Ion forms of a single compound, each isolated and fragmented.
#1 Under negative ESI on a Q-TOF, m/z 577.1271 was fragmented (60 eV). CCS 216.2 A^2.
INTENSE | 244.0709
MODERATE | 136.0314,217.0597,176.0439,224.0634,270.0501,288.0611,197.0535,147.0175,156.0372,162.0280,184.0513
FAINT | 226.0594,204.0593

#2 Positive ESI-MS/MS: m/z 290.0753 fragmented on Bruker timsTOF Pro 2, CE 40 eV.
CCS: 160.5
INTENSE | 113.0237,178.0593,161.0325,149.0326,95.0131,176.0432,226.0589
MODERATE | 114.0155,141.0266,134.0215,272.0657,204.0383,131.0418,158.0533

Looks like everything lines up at 289.0672 from 577.1271 as [2M-H]-, 289.0680 from 290.0753 as [M+H]+ neutral.
1. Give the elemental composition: C11H10F3N3O3
2. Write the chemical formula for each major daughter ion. from the [M+H]+ precursor, 178.0593 C6H7F3N3+, 161.0325 C6H4F3N2+, 149.0326 C5H4F3N2+, 113.0237 C5H5O3+, 95.0131 C5H3O2+
3. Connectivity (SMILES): O=C(O)C1CC1C(=O)NCc1nccc(C(F)(F)F)n1
